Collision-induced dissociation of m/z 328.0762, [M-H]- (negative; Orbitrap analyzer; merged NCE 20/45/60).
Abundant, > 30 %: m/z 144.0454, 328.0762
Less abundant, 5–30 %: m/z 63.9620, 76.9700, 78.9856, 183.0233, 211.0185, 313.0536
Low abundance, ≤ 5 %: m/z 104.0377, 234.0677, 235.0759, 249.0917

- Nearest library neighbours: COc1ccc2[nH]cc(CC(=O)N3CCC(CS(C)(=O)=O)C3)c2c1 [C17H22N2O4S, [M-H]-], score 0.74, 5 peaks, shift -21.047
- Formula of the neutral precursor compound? C16H15N3O3S
- Identify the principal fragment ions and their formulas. 313.0536 C15H11N3O3S-; 144.0454 C9H6NO-; 78.9856 CH3O2S-
- What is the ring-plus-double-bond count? 11
- Identify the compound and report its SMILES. Cc1nn(-c2ccc(NS(C)(=O)=O)cc2)c(=O)c2ccccc12
